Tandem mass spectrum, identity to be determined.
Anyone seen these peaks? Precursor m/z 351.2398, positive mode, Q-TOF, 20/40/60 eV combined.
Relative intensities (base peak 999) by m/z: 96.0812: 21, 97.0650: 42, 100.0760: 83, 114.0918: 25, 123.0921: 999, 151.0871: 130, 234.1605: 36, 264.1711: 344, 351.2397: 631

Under [M+H]+, neutral M equals 351.2398 - 1.0073 = 350.2325 Da.
20 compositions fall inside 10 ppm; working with C18H30N4O3 (+2.1 ppm; RDBE 6).
Product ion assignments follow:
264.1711 C14H22N3O2+, loss of morpholine (C4H9NO)
151.0871 C8H11N2O+, loss of C10H20N2O2
123.0921 C7H11N2+, loss of C11H20N2O3
100.0760 C5H10NO+, loss of C13H21N3O2; methylene-morpholinium
97.0650 C6H9O+, loss of C12H22N4O2
Each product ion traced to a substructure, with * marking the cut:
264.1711 *C(CNC(=O)Cc1c(C)nn(C)c1C)C1CCOC1
151.0871 *C(=O)Cc1c(C)nn(C)c1C
123.0921 *Cc1c(C)nn(C)c1C
100.0760 *C(*)N1CCOCC1
What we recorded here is N-[2-(morpholin-4-yl)-2-(oxolan-3-yl)ethyl]-2-(1,3,5-trimethyl-1H-pyrazol-4-yl)acetamide, with formula C18H30N4O3 and SMILES Cc1nn(C)c(C)c1CC(=O)NCC(C1CCOC1)N1CCOCC1.
